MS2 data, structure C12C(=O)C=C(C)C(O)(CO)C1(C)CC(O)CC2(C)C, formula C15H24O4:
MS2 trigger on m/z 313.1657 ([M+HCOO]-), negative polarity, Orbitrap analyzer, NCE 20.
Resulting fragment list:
# Tall (>30%)
235.1331, 237.1487, 267.1589
# Medium (5-30%)
44.9979, 209.1176, 233.1174
# Short (<5%)
171.1176, 189.1279, 207.1383, 220.1100, 251.1279
